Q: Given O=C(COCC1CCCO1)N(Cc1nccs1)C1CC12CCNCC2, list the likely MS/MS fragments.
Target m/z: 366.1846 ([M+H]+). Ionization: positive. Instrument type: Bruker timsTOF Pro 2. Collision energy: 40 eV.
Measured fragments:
m/z (Th);rel. int.;ion
81.0706;9;C6H9+
85.0655;91;C5H9O+
94.0663;8;C6H8N+
96.0813;16;C6H10N+
98.0067;39;C4H4NS+
108.0814;50;C7H10N+
110.0972;100;C7H12N+
115.0761;55;C6H11O2+
122.0972;27;C8H12N+
127.0333;20;C5H7N2S+
138.1157;9;C8H14N2+
151.1238;7;C9H15N2+
155.0277;9;C6H7N2OS+
173.0391;11;
197.1292;10;C10H17N2O2+
207.0959;8;C11H15N2S+
236.1226;7;C12H18N3S+
257.0960;35;C11H17N2O3S+
281.1867;21;C15H25N2O3+
366.1848;32;C18H28N3O3S+
Ion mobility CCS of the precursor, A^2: 186.0
